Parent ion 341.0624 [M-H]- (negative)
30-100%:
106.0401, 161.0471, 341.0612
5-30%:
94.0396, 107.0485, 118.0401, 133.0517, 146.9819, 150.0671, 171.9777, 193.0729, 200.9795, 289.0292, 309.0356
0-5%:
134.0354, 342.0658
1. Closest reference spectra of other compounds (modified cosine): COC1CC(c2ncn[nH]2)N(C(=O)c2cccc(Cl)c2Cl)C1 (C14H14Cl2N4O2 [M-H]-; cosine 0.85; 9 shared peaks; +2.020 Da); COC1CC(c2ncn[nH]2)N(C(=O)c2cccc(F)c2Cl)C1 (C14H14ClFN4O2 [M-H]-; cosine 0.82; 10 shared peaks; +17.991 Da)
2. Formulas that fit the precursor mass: C14H13ClF2N4O2 (+0.5 ppm), C22H11FO3 (+1.3 ppm), C15H16F2N2OS2 (+7.2 ppm), C12H21Cl2N2O3P (+8.7 ppm); 112 CHNOPSFCl formulas within 10 ppm
3. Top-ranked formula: C14H13ClF2N4O2
4. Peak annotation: 309.0356 C13H8ClF2N4O-; 200.9795 C8H2ClF2NO-; 193.0729 C8H9N4O2-; 171.9777 C7HClF2N-; 161.0471 C7H5N4O-; 150.0671 C7H8N3O-; 118.0401 C6H4N3-; 106.0401 C5H4N3-
5. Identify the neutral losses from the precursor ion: CH4O (methanol) to 309.0356
6. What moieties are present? amide; methoxy; benzene ring; pyrrolidine; aryl fluoride; aryl chloride
7. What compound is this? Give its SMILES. COC1CC(c2ncn[nH]2)N(C(=O)c2cc(F)c(F)cc2Cl)C1
8. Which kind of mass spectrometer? Bruker timsTOF Pro 2
9. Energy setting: stepped 20/40/60 eV
10. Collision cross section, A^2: 170.0
